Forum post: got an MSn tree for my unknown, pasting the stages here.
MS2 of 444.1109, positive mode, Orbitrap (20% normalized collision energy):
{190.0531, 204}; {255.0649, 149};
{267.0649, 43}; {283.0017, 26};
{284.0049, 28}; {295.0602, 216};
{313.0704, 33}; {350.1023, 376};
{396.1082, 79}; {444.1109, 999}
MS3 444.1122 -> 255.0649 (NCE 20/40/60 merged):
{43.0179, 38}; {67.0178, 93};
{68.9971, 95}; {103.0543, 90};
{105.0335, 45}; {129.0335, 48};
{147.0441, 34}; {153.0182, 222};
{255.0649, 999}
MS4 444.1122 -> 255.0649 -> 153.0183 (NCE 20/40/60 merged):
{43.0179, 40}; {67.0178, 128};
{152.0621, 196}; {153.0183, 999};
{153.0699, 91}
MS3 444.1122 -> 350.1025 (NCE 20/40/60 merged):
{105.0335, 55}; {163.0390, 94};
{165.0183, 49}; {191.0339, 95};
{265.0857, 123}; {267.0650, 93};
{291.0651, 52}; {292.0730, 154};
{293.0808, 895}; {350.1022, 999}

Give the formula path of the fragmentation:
C22H22NO7S+ -(C7H11NO3S)-> C15H11O4+
C22H22NO7S+ -(C2H6O2S)-> C20H16NO5+
Question: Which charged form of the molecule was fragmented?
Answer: [M+H]+
Question: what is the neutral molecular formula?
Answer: C22H21NO7S
Question: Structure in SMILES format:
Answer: CSCCC(NC(=O)COc1cc(O)c2c(=O)cc(-c3ccccc3)oc2c1)C(=O)O
